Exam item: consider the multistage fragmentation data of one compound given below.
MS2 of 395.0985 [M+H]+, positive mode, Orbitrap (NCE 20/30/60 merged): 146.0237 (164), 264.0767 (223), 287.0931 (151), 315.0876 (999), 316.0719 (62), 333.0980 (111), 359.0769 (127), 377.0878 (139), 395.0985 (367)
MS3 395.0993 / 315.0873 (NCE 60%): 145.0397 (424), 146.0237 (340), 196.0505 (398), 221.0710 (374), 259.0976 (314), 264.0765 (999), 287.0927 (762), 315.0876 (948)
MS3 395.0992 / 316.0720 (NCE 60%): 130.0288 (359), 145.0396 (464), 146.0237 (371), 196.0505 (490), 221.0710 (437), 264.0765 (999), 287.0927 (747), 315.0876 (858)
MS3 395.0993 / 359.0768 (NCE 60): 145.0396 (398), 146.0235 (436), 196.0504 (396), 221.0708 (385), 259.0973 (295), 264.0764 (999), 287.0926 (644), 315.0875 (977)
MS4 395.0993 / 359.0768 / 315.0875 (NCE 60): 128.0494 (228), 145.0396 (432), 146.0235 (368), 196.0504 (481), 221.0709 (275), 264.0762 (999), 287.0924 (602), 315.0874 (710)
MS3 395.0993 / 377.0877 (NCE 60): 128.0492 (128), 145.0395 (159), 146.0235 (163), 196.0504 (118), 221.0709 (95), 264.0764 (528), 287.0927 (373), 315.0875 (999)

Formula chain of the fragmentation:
C19H15N4O6+, minus CH4O4 gives C18H11N4O2+
C19H15N4O6+, minus CH5NO3 gives C18H10N3O3+
C19H15N4O6+, minus H4O2 gives C19H11N4O4+, minus CO2 gives C18H11N4O2+
C19H15N4O6+, minus H2O gives C19H13N4O5+
Formula: C19H14N4O6
Smiles: O=C(O)c1cc(Nc2ccccc2C(=O)O)nc(Nc2ccccc2C(=O)O)n1
